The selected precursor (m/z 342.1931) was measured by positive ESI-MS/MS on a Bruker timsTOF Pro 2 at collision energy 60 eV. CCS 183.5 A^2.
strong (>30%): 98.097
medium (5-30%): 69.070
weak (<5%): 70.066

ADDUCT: [M+H]+
NEUTRAL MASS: 341.1852
FORMULA: C18H23N5O2
PRECURSOR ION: C18H24N5O2+
FRAGMENTS: 98.097 C6H12N+, 69.070 C5H9+
DIAGNOSTIC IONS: 70.066 = pyrrolinium (proline/pyrrolidine immonium)
GROUPS: amide, tertiary amine, pyridine, pyrrolidine
SMILES: CC1CCN(CC(=O)N2CC(C)(c3nnc(-c4ccccn4)o3)C2)C1
NAME: 1-{3-methyl-3-[5-(pyridin-2-yl)-1,3,4-oxadiazol-2-yl]azetidin-1-yl}-2-(3-methylpyrrolidin-1-yl)ethan-1-one
